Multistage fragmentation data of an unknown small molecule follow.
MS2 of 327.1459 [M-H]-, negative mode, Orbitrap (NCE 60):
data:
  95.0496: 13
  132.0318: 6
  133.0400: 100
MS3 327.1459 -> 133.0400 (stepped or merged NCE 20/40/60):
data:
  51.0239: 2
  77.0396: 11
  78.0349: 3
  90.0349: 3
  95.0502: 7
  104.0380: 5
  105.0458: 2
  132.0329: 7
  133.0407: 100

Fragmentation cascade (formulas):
C17H19N4O3- -(C10H14N2O2)-> C7H5N2O-
Neutral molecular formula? C17H20N4O3. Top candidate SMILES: Cc1noc(C)c1CCC(=O)NCCn1cc(-c2ccco2)cn1.
